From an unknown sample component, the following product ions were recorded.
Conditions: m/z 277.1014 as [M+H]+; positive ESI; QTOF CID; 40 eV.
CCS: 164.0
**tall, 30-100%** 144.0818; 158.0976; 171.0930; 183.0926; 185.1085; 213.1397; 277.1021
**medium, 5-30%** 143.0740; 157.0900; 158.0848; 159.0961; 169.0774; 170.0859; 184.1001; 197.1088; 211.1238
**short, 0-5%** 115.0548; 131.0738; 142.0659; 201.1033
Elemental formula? C14H16N2O2S. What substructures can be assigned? aniline nitrogen; benzene ring; pyridine. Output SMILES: Cc1cc(N2CCS(=O)(=O)CC2)c2ccccc2n1.
